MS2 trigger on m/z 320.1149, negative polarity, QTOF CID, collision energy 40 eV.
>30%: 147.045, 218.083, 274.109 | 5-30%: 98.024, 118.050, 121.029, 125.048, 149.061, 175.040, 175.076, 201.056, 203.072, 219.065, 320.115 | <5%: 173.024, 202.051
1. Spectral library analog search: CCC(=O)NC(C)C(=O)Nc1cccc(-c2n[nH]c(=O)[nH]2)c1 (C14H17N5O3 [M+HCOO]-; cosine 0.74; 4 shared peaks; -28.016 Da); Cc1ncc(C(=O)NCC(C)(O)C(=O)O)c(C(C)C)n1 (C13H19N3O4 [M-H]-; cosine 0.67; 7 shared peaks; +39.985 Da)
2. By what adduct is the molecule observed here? [M-H]-
3. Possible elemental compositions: C7H21F2N7OS2 (+1.5 ppm), C16H19NO6 (+2.9 ppm), C12H21ClFN5S (+9.8 ppm); 44 CHNOPSFCl formulas within 10 ppm
4. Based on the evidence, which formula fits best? C16H19NO6
5. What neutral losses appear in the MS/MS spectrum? CH2O2 (formic acid (or H2O + CO)) to 274.109
6. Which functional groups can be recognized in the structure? carboxylic acid, amide, alcohol, benzene ring
7. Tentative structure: CC(O)(CNC(=O)C1CC1c1ccc2c(c1)OCCO2)C(=O)O
